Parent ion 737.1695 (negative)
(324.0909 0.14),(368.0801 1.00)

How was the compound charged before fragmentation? [2M-H]-. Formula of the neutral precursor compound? C19H16ClN3O3. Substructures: carboxylic acid; amide; benzene ring; pyrrolidine; imidazole; aryl chloride. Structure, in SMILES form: O=C(O)C1CCN(C(=O)c2ccc3ncn(-c4ccc(Cl)cc4)c3c2)C1. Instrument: Bruker timsTOF Pro 2. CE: 40 eV. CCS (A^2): 248.6.
